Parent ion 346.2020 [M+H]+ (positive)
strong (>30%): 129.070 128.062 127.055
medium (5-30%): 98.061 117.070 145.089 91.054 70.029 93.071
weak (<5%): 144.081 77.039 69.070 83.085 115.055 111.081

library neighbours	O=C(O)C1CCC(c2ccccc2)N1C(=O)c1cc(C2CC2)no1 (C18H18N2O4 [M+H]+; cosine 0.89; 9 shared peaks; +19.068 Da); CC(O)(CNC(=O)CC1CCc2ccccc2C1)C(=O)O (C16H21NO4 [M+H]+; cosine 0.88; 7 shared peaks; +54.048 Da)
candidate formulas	C20H27NO4 (+2.1 ppm), C15H27F4NO3 (+5.8 ppm), C10H29Cl2N9 (+7.0 ppm), C20H28ClN3 (-7.1 ppm); 28 CHNOPSFCl formulas within 10 ppm
formula	C20H27NO4
fragments	145.089 C10H11N+, 129.070 C10H9+, 128.062 C10H8+, 127.055 C10H7+, 117.070 C9H9+, 98.061 C5H8NO+, 91.054 C7H7+, 70.029 C3H4NO+
smiles	CC(C)CC(CC(=O)O)C(=O)N1CCOC2(CCc3ccccc32)C1
instrument	Bruker timsTOF Pro 2
collision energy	60 eV
ccs	183.3
